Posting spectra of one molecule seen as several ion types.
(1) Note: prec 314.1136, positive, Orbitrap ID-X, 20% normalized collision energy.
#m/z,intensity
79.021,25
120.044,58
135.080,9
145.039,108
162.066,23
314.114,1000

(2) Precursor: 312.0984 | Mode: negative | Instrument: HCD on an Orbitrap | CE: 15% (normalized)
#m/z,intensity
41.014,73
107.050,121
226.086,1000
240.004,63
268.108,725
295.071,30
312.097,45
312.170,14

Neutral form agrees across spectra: 313.1063 from 314.1136 as [M+H]+, 313.1057 from 312.0984 as [M-H]-.
Give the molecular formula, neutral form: C16H15N3O4
Fragment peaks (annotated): from the [M-H]- precursor, 295.071 C16H11N2O4-, 268.108 C15H14N3O2-, 107.050 C7H7O-, 41.014 CHN2-
Identify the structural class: Depsides and depsidones
Translate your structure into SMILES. NC(N)=Nc1ccc(C(=O)Oc2ccc(CC(=O)O)cc2)cc1
